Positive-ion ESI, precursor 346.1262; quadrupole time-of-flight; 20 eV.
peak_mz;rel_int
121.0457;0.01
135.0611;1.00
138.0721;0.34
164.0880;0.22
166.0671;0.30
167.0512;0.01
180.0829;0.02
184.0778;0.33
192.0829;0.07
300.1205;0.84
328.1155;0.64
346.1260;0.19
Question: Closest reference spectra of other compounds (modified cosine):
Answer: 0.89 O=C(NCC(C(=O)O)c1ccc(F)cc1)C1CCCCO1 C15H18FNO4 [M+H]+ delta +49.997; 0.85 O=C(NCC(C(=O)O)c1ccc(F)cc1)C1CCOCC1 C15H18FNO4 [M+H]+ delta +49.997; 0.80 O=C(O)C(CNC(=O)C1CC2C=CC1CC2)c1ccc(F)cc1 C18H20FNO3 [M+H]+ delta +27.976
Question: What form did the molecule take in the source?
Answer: [M+H]+
Question: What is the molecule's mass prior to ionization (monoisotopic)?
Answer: 345.1176
Question: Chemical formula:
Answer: C19H17F2NO3
Question: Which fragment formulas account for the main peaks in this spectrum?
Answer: 328.1155 C19H16F2NO2+; 300.1205 C18H16F2NO+
Question: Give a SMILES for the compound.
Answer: O=C(O)C(CNC(=O)C1CCc2cc(F)ccc21)c1ccc(F)cc1
